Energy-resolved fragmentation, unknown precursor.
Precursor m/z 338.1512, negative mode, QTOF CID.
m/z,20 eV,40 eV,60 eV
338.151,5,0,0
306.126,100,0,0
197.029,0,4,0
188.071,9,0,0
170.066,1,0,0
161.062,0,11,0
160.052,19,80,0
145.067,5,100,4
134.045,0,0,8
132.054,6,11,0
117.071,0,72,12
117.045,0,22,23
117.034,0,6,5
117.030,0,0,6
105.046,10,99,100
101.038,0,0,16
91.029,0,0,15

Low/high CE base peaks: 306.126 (C18H16N3O2-) / 105.046 (C6H5N2-).
ADDUCT	[M-H]-
FRAGMENTS	306.126 C18H16N3O2-, 161.062 C10H9O2-, 160.052 C8H6N3O-, 145.067 C10H9O-, 117.071 C9H9-, 117.045 C7H5N2-, 105.046 C6H5N2-, 101.038 C8H5-
FORMULA	C19H21N3O3
SMILES	CCc1c(C(=O)N2CC(OC)CC2c2ncc[nH]2)oc2ccccc12
